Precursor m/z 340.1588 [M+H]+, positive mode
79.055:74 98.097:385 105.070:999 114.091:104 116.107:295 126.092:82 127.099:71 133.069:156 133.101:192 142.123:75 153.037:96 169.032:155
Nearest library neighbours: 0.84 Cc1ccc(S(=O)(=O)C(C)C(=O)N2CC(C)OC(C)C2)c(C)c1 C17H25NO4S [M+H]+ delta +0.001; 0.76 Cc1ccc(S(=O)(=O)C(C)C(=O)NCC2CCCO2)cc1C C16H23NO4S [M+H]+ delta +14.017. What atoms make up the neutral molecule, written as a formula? C17H25NO4S. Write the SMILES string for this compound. Cc1ccc(S(=O)(=O)C(C)C(=O)N2CC(C)OC(C)C2)cc1C. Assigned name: 2-(3,4-dimethylbenzenesulfonyl)-1-(2,6-dimethylmorpholin-4-yl)propan-1-one. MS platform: Bruker timsTOF Pro 2. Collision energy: 40 eV. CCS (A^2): 178.8.
